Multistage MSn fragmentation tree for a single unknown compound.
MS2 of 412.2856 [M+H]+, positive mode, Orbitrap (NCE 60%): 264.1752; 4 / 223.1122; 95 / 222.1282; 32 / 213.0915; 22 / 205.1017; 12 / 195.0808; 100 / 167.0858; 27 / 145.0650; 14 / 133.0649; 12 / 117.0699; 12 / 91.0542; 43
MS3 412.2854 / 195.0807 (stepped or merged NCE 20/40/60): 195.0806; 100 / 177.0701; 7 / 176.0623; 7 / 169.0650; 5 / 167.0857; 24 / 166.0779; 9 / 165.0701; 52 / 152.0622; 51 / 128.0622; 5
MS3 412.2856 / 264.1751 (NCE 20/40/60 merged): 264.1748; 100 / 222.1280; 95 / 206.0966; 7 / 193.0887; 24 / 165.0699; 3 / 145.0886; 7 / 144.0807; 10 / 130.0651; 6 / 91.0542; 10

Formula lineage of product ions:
C26H38NO3+, minus C12H27NO2 gives C14H11O+
C26H38NO3+, minus C7H16O3 gives C19H22N+
Formula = C26H37NO3
Class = Benzene and substituted derivatives / Diphenylmethanes
Name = Fesoterodine
Smiles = CC(C)C(=O)Oc1ccc(CO)cc1C(CCN(C(C)C)C(C)C)c1ccccc1
